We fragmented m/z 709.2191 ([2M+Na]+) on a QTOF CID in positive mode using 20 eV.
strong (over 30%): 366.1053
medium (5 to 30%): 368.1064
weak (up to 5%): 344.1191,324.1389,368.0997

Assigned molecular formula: C18H18FN3OS. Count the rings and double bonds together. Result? 11.
